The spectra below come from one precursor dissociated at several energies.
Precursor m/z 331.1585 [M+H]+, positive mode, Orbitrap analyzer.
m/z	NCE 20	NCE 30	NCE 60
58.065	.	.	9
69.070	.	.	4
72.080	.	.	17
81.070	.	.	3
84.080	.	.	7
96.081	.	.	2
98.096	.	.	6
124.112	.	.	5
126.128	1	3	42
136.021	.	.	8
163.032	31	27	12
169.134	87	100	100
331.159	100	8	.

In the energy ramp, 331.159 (C17H23N4OS+) starts as the base peak and 169.134 (C9H17N2O+) ends as it.
Q: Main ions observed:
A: 169.134 C9H17N2O+; 163.032 C8H7N2S+; 126.128 C8H16N+; 72.080 C4H10N+
Q: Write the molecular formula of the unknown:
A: C17H22N4OS
Q: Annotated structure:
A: C1CC(CNC(=O)c2nc(-c3ccccc3)ns2)CCN1CC
